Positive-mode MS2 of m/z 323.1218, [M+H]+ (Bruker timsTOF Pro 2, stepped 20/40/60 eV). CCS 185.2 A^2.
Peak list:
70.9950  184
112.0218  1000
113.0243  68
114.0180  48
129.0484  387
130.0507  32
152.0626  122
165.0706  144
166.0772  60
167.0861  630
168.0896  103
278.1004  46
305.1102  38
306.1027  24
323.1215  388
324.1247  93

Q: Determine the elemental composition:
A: C19H18N2OS
Q: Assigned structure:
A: Cc1nc(CNC(=O)Cc2ccc(-c3ccccc3)cc2)cs1
